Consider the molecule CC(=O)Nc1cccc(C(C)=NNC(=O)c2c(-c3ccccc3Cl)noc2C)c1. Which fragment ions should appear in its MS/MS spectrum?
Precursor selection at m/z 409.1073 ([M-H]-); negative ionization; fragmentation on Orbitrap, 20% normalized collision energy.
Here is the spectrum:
198.0427/20%
199.0504/10%
216.0769/3%
234.0193/17%
373.1301/14%
409.1074/100%
